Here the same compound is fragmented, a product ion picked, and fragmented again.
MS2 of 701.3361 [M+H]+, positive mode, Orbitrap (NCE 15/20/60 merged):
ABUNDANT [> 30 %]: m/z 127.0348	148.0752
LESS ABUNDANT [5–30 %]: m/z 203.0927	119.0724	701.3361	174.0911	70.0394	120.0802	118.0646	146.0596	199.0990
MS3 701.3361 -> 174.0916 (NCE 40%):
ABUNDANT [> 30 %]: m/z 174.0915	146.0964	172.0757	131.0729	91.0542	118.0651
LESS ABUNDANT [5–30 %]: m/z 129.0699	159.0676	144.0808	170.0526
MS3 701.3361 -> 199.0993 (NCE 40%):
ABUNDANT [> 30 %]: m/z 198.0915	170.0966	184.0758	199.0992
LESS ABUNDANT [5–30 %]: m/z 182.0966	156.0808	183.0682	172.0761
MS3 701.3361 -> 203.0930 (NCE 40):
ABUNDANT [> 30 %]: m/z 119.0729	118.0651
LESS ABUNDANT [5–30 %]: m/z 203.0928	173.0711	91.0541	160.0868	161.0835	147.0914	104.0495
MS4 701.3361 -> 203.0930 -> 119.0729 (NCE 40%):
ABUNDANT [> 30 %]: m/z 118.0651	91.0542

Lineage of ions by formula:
C37H43F2N8O4+ -(C26H31F2N7O3)-> C11H12NO+
C37H43F2N8O4+ -(C27H32F2N4O3)-> C10H11N4O+ -(C2H2N3O)-> C8H9N+
formula	C37H42F2N8O4
class	Piperazines
smiles	CCC(C(C)O)n1ncn(-c2ccc(N3CCN(c4ccc(OCC5COC(Cn6cncn6)(c6ccc(F)cc6F)C5)cc4)CC3)cc2)c1=O
name	Posaconazole
